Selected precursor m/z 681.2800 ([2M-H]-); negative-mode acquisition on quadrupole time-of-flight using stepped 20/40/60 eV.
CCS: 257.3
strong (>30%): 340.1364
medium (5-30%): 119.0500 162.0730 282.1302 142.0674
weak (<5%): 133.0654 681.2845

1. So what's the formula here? C17H21F2NO4
2. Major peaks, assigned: 340.1364 C17H20F2NO4-; 142.0674 C7H9FNO-; 119.0500 C8H7O-
3. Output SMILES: CC(NC(=O)C1CCC(F)(F)CC1)c1ccc(OCC(=O)O)cc1
